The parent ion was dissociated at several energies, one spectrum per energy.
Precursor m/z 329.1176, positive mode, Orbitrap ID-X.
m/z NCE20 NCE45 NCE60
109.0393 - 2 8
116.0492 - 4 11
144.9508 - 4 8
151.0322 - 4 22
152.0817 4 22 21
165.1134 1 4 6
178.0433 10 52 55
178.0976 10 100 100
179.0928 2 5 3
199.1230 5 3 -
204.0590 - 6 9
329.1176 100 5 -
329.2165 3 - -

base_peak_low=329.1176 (C15H17N6OS+); base_peak_high=178.0976 (C9H12N3O+)
1. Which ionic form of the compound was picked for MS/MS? [M+H]+
2. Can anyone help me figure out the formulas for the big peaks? 178.0976 C9H12N3O+, 178.0433 C8H8N3S+, 152.0817 C7H10N3O+
3. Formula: C15H16N6OS
4. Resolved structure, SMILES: n1c(OC)ccnc1N1CCN(c2ncnc3ccsc23)CC1
